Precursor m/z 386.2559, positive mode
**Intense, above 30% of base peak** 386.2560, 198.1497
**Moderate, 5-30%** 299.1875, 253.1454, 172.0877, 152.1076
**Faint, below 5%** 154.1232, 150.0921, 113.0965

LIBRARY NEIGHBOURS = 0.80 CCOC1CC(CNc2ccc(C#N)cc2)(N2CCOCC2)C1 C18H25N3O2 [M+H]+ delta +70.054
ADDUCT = [M+H]+
FORMULA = C21H31N5O2
FRAGMENTS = 299.1875 C17H23N4O+; 253.1454 C15H17N4+; 198.1497 C11H20NO2+; 172.0877 C10H10N3+; 152.1076 C9H14NO+
NEUTRAL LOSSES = C4H9NO (morpholine) to 299.1875
SMILES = CCOC1CC(CNCc2ccc(-n3cncn3)c(C)c2)(N2CCOCC2)C1
INSTRUMENT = Bruker timsTOF Pro 2
COLLISION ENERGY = 20 eV
CCS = 194.3
